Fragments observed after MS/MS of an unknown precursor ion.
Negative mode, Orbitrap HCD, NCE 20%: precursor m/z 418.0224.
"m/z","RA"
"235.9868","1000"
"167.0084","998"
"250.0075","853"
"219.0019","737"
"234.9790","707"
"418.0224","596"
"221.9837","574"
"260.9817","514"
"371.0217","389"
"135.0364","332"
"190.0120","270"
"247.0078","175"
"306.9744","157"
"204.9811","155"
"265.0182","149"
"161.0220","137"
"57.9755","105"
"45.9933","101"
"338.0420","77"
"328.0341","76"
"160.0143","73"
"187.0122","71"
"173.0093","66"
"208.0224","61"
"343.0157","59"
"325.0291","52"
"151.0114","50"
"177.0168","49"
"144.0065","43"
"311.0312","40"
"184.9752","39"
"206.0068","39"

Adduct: [M-H]-
Neutral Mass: 419.0311
Precursor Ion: C14H8F4N5O4S-
Fragments: 371.0217 C14H7F4N4O2S-, 190.0120 C7H3F3NO2-, 167.0084 C7H4FN2S-
Formula: C14H9F4N5O4S
Rdbe: 11
Groups: aniline nitrogen; nitro; benzene ring; trifluoromethyl; aryl fluoride
Smiles: O=[N+]([O-])c1cc(C(F)(F)F)cc([N+](=O)[O-])c1NNC(=S)Nc1ccc(F)cc1
